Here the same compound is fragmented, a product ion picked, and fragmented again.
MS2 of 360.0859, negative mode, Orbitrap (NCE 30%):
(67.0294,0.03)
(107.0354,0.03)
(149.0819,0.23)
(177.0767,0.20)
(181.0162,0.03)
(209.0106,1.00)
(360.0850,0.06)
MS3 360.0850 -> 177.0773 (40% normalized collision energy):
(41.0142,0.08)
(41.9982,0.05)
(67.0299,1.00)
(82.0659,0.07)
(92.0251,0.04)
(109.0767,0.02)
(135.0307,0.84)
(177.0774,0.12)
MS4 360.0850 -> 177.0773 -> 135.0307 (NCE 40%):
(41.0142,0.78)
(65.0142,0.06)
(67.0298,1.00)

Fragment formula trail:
C16H15ClN5O3- -(C8H6ClNO2)-> C8H9N4O- -(C3H6)-> C5H3N4O-
ADDUCT: [M-H]-
FORMULA: C16H16ClN5O3
SMILES: COc1ccc(Cl)cc1C(=O)Nc1nnc(-c2ccnn2C(C)C)o1
